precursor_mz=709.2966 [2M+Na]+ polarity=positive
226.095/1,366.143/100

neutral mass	343.1532
formula	C18H21N3O4
precursor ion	C36H42N6NaO8+
fragments	366.143 C18H21N3NaO4+
name	rac-(1R,3S)-3-({[1-(4-methoxyphenyl)-1H-pyrazol-3-yl]methyl}carbamoyl)cyclopentane-1-carboxylic acid
smiles	COc1ccc(-n2ccc(CNC(=O)C3CCC(C(=O)O)C3)n2)cc1
instrument	Bruker timsTOF Pro 2
collision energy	40 eV
ccs	243.1
